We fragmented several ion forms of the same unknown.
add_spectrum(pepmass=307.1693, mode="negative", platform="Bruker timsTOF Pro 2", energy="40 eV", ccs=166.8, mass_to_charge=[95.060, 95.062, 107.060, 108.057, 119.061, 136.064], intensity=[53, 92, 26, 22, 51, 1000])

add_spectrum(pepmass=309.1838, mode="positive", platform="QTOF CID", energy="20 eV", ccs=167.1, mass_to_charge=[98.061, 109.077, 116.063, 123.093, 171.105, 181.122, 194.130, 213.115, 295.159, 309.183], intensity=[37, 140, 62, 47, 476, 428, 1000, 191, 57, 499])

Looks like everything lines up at 308.1766 from 307.1693 as [M-H]-, 308.1765 from 309.1838 as [M+H]+ neutral.
1. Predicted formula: C14H21FN6O
2. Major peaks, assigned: from the [M-H]- precursor, 119.061 C7H7N2-, 95.060 C5H7N2-
3. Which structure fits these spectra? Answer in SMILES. Cc1n[nH]c(C)c1C1COCCN1Cc1ncnn1CCF
